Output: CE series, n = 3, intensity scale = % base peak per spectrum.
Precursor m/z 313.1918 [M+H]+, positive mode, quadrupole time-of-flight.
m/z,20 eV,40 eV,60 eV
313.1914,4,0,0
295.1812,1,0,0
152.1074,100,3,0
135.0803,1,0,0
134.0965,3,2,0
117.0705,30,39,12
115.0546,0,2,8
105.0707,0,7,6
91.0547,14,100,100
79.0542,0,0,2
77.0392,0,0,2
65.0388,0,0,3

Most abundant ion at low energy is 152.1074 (C9H14NO+); at high energy it is 91.0547 (C7H7+).
1. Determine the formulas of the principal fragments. 152.1074 C9H14NO+; 117.0705 C9H9+; 91.0547 C7H7+
2. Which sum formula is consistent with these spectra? C19H24N2O2
3. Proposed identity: 3-[(2S)-1-hydroxy-3-phenylpropan-2-yl]-1-(3-phenylpropyl)urea
4. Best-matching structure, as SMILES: N(C(=O)NCCCc1ccccc1)C(CO)Cc1ccccc1
